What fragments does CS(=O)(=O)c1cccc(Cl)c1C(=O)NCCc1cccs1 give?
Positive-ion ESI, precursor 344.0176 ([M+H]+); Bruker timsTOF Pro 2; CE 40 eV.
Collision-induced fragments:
> 111.027:80 "C6H7S+"
> 125.986:22
> 137.987:68 "C7H3ClO+"
> 154.989:25
> 158.967:23 "C6H4ClOS+"
> 185.955:78 "C7H3ClO2S+"
> 216.973:1000 "C8H6ClO3S+"
